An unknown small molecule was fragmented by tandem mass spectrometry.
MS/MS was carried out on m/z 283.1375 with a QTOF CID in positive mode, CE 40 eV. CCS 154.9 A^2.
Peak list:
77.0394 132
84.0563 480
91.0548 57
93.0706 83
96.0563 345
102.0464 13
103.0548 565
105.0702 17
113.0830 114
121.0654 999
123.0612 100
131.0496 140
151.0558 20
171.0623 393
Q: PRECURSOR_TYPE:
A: [M+H]+
Q: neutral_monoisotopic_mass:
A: 282.1292
Q: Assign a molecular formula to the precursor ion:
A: C13H17F2N4O+
Q: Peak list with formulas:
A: 171.0623 C9H9F2O+; 121.0654 C8H9O+; 84.0563 C3H6N3+
Q: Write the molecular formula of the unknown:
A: C13H16F2N4O
Q: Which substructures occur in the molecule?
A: secondary amine; benzene ring
Q: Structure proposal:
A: CC(NCc1ncnn1C)c1cccc(OC(F)F)c1
Q: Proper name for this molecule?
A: {1-[3-(difluoromethoxy)phenyl]ethyl}[(1-methyl-1H-1,2,4-triazol-5-yl)methyl]amine
